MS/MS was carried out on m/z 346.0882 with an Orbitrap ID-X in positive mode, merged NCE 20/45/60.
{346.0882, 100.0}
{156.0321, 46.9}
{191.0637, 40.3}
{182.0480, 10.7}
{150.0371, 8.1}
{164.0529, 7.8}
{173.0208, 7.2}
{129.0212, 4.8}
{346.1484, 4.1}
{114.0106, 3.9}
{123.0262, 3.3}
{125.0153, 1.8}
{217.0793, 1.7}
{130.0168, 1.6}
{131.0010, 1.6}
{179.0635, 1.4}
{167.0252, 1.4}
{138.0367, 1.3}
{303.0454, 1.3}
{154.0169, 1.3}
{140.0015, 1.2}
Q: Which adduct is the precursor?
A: [M+H]+
Q: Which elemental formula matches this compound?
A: C16H16ClN5S
Q: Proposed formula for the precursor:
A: C16H17ClN5S+
Q: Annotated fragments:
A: 191.0637 C10H11N2S+; 182.0480 C8H9ClN3+; 156.0321 C6H7ClN3+; 150.0371 C8H8NS+
Q: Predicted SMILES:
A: Cc1cccc2sc(N3CCN(c4ncc(Cl)cn4)CC3)nc12
Q: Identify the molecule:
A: 2-[4-(5-chloropyrimidin-2-yl)piperazin-1-yl]-4-methyl-1,3-benzothiazole
